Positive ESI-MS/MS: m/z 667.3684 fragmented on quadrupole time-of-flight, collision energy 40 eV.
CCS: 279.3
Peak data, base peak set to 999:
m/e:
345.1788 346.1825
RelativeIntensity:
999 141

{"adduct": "[2M+Na]+", "formula": "C17H26N2O4", "precursor_ion": "C34H52N4NaO8+", "fragments": "345.1788 C17H26N2NaO4+"}
